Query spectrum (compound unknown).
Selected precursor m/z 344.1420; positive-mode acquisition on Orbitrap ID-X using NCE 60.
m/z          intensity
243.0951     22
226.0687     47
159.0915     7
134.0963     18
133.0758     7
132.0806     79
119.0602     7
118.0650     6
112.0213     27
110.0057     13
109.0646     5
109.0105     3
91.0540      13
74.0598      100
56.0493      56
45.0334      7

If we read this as [M+H]+, the neutral should be 344.1420 - 1.0073 = 343.1347 Da.
Mass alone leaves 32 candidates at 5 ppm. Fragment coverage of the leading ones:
C18H21N3O2S -2.1 ppm, 100%
C11H18FN9OS +2.4 ppm, 84%
C9H23FN7O2PS -2.4 ppm, 76%
Top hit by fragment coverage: C18H21N3O2S [-2.1 ppm, RDBE 10]
Breaking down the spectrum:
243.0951 C14H15N2S+, loss of C4H7NO2
226.0687 C14H12NS+, loss of C4H10N2O2
134.0963 C9H12N+, loss of C9H10N2O2S
132.0806 C9H10N+, loss of C9H12N2O2S
112.0213 C5H6NS+, loss of C13H16N2O2
74.0598 C3H8NO+, loss of C15H14N2OS
56.0493 C3H6N+, loss of C15H16N2O2S
Likely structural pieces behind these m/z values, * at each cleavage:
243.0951 *N1N=C(c2ccc(C)cc2)CC1c1cccs1
226.0687 *N=C(CC(*)c1cccs1)c1ccc(C)cc1
134.0963 *CC(=N*)c1ccc(C)cc1
132.0806 *CC(=N*)c1ccc(C)cc1
Final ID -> Cc1ccc(C2=NN(C(=O)CNCCO)C(c3cccs3)C2)cc1 | C18H21N3O2S
